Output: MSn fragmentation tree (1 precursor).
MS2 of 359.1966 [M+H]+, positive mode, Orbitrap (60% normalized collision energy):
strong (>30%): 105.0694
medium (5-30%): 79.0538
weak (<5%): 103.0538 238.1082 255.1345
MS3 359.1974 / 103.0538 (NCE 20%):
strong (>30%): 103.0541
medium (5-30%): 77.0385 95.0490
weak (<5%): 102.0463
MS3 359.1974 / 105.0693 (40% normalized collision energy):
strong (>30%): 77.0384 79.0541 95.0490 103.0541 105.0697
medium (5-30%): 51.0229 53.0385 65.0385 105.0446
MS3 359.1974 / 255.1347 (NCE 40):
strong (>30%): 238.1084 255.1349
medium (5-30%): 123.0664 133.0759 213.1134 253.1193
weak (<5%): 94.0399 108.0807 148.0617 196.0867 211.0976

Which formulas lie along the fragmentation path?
C21H23N6+, minus C13H16N6 gives C8H7+
C21H23N6+, minus C13H14N6 gives C8H9+
C21H23N6+, minus C8H8 gives C13H15N6+
- Formula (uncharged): C21H22N6
- SMILES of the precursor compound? Cc1ccc(CNc2nc(Nc3ccc(C)cc3)c3cnn(C)c3n2)cc1
